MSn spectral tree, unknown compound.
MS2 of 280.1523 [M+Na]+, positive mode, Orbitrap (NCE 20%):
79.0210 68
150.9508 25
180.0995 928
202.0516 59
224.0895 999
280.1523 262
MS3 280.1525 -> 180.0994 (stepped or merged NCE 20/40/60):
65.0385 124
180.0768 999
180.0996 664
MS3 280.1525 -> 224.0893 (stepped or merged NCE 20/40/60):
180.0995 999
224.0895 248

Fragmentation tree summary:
C13H23NNaO4+ -(C5H8O2)-> C8H15NNaO2+
C13H23NNaO4+ -(C4H8)-> C9H15NNaO4+
1. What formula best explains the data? C13H23NO4
2. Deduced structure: CCOC(=O)C1CCCN(C(=O)OC(C)(C)C)C1
